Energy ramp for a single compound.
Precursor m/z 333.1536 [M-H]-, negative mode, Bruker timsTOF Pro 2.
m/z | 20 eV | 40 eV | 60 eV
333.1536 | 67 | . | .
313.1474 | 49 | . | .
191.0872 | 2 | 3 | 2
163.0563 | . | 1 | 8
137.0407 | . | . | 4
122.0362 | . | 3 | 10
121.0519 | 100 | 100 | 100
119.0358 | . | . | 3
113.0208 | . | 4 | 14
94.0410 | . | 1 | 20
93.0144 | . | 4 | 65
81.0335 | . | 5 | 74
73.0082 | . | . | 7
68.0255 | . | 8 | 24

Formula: C17H20F2N4O
Smiles: O=C(CCc1nnc[nH]1)NC1(c2ccc(F)cc2F)CCCCC1
Name: N-[1-(2,4-difluorophenyl)cyclohexyl]-3-(4H-1,2,4-triazol-3-yl)propanamide
